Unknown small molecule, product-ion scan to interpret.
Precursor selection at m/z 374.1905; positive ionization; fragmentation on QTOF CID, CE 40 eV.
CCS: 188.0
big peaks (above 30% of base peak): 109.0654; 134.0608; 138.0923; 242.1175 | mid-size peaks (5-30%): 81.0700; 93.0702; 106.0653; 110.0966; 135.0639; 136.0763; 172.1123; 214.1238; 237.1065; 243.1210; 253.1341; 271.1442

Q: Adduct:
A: [M+H]+
Q: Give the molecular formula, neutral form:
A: C20H27N3O2S
Q: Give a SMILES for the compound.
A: Cc1c(NC(=O)C2CC23CCNCC3)cccc1C(=O)N1CCSCC1
